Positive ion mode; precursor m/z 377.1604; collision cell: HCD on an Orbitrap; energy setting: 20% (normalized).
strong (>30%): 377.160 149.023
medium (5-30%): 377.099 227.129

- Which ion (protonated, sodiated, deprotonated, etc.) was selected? [M+H]+
- What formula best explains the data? C21H20N4O3
- Write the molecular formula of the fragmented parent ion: C21H21N4O3+
- Product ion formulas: 227.129 C13H15N4+, 149.023 C8H5O3+
- Deduced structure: O=C(c1ccc2c(c1)OCO2)N1CCN(c2cc(-c3ccccc3)[nH]n2)CC1
